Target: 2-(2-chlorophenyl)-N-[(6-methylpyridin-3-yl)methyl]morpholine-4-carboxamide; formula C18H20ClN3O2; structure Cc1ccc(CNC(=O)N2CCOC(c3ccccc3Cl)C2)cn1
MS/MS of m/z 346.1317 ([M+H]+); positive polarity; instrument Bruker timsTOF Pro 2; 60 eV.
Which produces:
149.072/1000, 107.073/970
106.065/157, 94.066/24
92.050/42, 77.039/25
